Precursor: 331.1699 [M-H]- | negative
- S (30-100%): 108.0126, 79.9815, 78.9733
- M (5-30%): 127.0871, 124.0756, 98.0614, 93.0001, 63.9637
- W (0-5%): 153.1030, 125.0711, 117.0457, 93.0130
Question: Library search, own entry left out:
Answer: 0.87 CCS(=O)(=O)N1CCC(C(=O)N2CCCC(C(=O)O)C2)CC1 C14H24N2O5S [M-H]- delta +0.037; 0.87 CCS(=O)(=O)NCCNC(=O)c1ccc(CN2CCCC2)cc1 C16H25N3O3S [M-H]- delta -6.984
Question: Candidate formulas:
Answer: C13H22F2N6O2 (-0.2 ppm), C15H28N2O4S (+0.6 ppm), C18H25ClN4 (+1.2 ppm), C10H23F3N6O3 (-3.6 ppm); 33 CHNOPSFCl formulas within 10 ppm
Question: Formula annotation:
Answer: C15H28N2O4S
Question: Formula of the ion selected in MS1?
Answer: C15H27N2O4S-
Question: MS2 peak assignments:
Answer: 127.0871 C6H11N2O-; 124.0756 C7H10NO-; 108.0126 C2H6NO2S-; 98.0614 C5H8NO-; 93.0001 C2H5O2S-; 79.9815 H2NO2S-; 78.9733 HNO2S-; 63.9637 O2S-
Question: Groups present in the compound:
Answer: amide; sulfonamide; piperidine
Question: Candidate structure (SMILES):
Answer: O=C(NC1CCOC(C)(C)C1)C1CCN(S(=O)(=O)CC)CC1
Question: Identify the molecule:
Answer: N-(2,2-dimethyloxan-4-yl)-1-(ethanesulfonyl)piperidine-4-carboxamide
Question: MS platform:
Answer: Bruker timsTOF Pro 2
Question: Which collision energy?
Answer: 60 eV
Question: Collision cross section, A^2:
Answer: 182.3
